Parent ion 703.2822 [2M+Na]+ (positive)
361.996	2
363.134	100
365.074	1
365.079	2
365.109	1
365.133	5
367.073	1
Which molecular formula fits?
C16H24N2O4S
Parent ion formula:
C32H48N4NaO8S2+
What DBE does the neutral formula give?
6
Instrument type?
Bruker timsTOF Pro 2
Energy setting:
20/40/60 eV combined
CCS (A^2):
261.7
